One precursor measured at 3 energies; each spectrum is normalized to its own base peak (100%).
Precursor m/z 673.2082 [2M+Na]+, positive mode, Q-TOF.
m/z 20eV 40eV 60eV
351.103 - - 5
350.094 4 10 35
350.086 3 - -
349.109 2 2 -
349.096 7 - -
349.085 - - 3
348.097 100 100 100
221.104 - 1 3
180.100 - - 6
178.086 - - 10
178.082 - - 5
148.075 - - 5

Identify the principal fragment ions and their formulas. 348.097 C16H20ClNNaO4+; 178.086 C10H12NO2+. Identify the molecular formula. C16H20ClNO4. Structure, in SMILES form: O=C(O)CCC1CCCN(C(=O)COc2ccccc2Cl)C1.
